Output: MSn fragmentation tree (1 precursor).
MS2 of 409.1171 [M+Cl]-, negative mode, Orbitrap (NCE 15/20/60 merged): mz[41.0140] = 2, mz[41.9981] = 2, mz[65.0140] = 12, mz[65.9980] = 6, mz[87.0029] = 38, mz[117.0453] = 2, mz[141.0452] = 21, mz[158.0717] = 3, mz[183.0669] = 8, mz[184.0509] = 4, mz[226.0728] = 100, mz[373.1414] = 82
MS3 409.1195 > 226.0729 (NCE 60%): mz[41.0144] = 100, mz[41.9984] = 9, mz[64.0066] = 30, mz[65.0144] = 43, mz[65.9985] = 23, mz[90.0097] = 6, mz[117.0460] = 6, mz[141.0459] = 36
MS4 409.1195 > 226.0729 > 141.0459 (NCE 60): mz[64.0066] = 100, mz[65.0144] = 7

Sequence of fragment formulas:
C20H18ClN6O2- -(C9H10ClNO)-> C11H8N5O-
What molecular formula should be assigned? C20H18N6O2
SMILES: NC(=O)CC(Nc1nc2c(cnn2-c2ccccc2)c(=O)[nH]1)c1ccccc1
